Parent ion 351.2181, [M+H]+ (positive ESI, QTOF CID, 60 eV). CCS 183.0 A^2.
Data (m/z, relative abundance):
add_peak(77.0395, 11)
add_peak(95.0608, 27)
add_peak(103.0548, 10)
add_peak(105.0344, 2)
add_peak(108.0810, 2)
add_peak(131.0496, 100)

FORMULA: C21H26N4O
GROUPS: secondary amine, tertiary amine, benzene ring, piperidine, furan, imidazole
SMILES: C1CC2(CCN1)CC2N(Cc1cc2ccccc2o1)Cc1nccn1C
